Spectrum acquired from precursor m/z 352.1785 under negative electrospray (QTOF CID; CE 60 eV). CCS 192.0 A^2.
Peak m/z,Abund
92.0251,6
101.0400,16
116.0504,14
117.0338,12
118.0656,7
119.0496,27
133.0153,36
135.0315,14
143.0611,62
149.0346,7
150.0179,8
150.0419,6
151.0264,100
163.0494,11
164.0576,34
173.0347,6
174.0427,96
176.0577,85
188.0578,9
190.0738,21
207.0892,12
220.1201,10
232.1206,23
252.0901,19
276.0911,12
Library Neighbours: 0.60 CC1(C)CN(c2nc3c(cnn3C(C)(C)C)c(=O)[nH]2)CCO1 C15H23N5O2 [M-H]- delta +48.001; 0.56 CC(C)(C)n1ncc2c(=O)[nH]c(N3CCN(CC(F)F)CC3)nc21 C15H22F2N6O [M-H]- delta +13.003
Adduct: [M-H]-
Formula: C19H23N5O2
Smiles: c1(N2CCOC(c3ccccc3)C2)nc2c(cnn2C(C)(C)C)c(=O)[nH]1
